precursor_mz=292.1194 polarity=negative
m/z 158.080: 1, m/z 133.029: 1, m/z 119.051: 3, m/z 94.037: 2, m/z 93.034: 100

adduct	[M-H]-
formula	C15H19NO5
fragments	93.034 C6H5O-
smiles	O=C(O)CN(C(=O)COc1ccccc1)C1CCOCC1
instrument	Bruker timsTOF Pro 2
collision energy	60 eV
ccs	172.3
